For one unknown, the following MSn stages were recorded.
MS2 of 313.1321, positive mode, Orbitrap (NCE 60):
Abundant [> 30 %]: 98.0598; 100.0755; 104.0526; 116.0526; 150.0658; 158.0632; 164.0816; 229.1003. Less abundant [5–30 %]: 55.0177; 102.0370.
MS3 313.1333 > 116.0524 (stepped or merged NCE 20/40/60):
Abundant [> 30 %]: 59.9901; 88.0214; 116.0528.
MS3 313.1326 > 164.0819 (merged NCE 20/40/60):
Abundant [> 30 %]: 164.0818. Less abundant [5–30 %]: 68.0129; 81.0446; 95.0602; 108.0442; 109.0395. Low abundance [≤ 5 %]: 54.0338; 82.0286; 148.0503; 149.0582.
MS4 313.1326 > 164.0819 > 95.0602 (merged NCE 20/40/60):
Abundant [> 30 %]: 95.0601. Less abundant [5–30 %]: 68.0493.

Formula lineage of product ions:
C13H21N4O3S+ -(C8H11N3O3)-> C5H10NS+
C13H21N4O3S+ -(C5H11NO2S)-> C8H10N3O+ -(C3H3NO)-> C5H7N2+
ADDUCT	[M+H]+
FORMULA	C13H20N4O3S
SMILES	Cc1nnc(CN2CCOC(C(=O)N3CCSCC3)C2)o1
